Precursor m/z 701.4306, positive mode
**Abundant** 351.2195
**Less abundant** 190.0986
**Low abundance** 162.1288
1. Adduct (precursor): [2M+H]+
2. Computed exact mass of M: 350.2107
3. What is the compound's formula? C21H26N4O
4. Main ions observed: 351.2195 C21H27N4O+; 190.0986 C10H12N3O+
5. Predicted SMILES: n1ccncc1N1CCC(C(=O)N2CC(C)CC2c2ccccc2)CC1
6. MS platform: Bruker timsTOF Pro 2
7. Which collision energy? 40 eV
8. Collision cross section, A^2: 265.8
